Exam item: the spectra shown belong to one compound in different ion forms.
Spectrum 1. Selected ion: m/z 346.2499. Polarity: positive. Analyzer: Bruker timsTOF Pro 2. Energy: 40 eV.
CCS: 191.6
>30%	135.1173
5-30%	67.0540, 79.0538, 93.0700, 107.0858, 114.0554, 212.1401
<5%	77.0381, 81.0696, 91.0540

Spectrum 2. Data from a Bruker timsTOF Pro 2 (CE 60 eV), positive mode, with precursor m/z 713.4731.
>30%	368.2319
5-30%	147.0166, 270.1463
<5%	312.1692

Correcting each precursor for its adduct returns 345.2426 from 346.2499 as [M+H]+, 345.2419 from 713.4731 as [2M+Na]+.
Formula: C20H31N3O2
Fragments: from the [2M+Na]+ precursor, 368.2319 C20H31N3NaO2+, 312.1692 C16H23N3NaO2+, 147.0166 C5H4N2NaO2+
Smiles: CN(C(=O)CCc1nc(C(C)(C)C)no1)C1C2CC3CC(C2)CC1C3
